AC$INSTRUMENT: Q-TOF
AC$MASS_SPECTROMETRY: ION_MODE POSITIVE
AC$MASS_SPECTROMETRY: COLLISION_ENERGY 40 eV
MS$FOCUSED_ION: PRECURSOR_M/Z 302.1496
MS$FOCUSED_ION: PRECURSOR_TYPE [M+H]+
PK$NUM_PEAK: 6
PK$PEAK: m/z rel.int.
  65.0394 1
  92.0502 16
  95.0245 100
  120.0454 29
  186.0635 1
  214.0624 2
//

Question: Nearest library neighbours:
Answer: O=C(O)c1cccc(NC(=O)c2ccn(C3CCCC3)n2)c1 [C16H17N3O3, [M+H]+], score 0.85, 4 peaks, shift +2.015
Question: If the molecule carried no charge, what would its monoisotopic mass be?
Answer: 301.1426
Question: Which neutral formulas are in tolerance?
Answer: C13H23ClF3NO (+1.0 ppm), C16H19N3O3 (-1.1 ppm), C12H23F3NO2P (+1.6 ppm), C14H24NO4P (-6.5 ppm), C8H24ClN7OS (-9.4 ppm); 29 CHNOPSFCl formulas within 10 ppm
Question: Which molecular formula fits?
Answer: C16H19N3O3
Question: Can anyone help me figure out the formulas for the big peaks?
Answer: 120.0454 C7H6NO+, 95.0245 C4H3N2O+, 92.0502 C6H6N+
Question: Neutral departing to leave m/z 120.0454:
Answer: C9H14N2O2
Question: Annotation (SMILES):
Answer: CCC(CC)n1nccc1C(=O)Nc1cccc(C(=O)O)c1
